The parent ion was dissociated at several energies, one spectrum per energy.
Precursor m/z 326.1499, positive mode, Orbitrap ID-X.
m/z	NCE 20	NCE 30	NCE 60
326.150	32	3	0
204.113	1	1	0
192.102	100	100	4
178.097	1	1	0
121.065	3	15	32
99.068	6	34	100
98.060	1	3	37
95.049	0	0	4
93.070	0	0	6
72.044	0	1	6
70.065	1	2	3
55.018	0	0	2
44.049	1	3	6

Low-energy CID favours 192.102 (C11H14NO2+), whereas high-energy CID favours 99.068 (C5H9NO+).
{"adduct": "[M+H]+", "fragments": "192.102 C11H14NO2+; 121.065 C8H9O+; 99.068 C5H9NO+; 98.060 C5H8NO+", "formula": "C18H19N3O3", "smiles": "c1occc1-c1cnn(CCNC(=O)C(C)Oc2ccccc2)c1"}
